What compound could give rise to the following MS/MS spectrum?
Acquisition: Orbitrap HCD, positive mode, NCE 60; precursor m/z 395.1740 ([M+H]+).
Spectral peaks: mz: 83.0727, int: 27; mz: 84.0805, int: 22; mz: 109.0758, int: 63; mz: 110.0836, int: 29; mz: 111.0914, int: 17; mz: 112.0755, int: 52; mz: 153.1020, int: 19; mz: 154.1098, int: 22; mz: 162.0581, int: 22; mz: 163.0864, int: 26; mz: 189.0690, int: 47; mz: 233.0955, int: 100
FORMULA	C18H26N4O4S
SMILES	Cc1nn(CCNC(=O)C2CCN(S(C)(=O)=O)CC2)c(C)c1-c1ccco1
